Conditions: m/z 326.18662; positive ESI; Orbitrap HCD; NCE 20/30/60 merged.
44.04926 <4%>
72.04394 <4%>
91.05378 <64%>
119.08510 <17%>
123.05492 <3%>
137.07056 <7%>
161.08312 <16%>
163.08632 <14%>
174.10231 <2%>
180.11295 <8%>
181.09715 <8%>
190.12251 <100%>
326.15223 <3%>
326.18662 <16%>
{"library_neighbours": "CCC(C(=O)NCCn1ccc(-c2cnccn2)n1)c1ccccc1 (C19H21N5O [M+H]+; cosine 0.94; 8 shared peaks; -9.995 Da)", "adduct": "[M+H]+", "neutral_mass": "325.1790", "formula": "C19H23N3O2", "groups": "amide; benzene ring; pyrimidine", "smiles": "CCC(C(=O)NCCn1cnc(C2CC2)cc1=O)c1ccccc1"}
